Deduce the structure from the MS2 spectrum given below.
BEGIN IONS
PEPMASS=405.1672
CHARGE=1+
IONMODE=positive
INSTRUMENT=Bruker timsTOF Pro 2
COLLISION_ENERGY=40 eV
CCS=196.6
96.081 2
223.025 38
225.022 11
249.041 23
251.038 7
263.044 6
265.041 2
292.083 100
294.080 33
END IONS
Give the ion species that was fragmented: [M+H]+. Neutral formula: C18H24ClF3N4O. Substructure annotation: amide; tertiary amine; aniline nitrogen; pyridine; piperidine; piperazine; trifluoromethyl. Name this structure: 2-{4-[3-chloro-5-(trifluoromethyl)pyridin-2-yl]piperazin-1-yl}-1-(piperidin-1-yl)propan-1-one. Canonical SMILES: C1CN(C(C)C(=O)N2CCCCC2)CCN1c1ncc(C(F)(F)F)cc1Cl.
